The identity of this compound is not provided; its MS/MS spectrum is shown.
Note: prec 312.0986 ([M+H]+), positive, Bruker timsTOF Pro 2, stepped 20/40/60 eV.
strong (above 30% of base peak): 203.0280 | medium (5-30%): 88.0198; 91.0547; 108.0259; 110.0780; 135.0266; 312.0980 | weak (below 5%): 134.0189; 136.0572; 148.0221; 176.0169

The [M+H]+ assignment implies a neutral mass of 312.0986 - 1.0073 = 311.0913 Da.
Elemental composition C14H15F2N3OS (+3.0 ppm, RDBE 8), picked from 50 formulas within 10 ppm.
Taking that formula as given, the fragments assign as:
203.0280 C10H7N2OS+, loss of C4H9F2N
136.0572 C5H8F2NO+, loss of C9H8N2S
110.0780 C4H10F2N+, loss of C10H6N2OS
108.0259 C3H4F2NO+, loss of C11H12N2S
88.0198 C3H3FNO+, loss of C11H13FN2S
The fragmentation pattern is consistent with CCN(CC(F)F)C(=O)Nc1ncc(-c2ccccc2)s1, formula C14H15F2N3OS.
